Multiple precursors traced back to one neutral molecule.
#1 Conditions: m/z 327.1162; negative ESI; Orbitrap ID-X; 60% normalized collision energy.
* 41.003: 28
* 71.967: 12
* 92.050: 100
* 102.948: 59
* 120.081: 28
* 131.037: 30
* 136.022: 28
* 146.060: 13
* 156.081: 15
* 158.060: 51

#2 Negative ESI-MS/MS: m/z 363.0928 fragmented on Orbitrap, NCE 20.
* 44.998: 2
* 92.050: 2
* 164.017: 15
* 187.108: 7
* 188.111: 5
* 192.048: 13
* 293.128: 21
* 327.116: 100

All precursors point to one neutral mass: 328.1235 from 327.1162 as [M-H]-, 328.1234 from 363.0928 as [M+Cl]-.
1. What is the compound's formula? C18H20N2O2S
2. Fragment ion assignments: from the [M-H]- precursor, 136.022 C7H6NS-, 131.037 C8H5NO-, 120.081 C8H10N-, 92.050 C6H6N-, 41.003 C2HO-
3. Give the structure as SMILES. Cc1ccc(NC(=O)CSCC(=O)Nc2ccccc2)c(C)c1
